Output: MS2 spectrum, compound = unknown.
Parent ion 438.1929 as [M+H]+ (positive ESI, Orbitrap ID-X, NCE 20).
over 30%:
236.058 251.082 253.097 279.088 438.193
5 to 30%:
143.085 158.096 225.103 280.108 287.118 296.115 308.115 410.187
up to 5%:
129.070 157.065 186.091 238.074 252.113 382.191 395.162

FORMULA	C26H23N5O2
SMILES	COc1ccccc1-n1nnc(C(=O)N2CC=C(c3ccccc3)CC2)c1-c1ccccn1
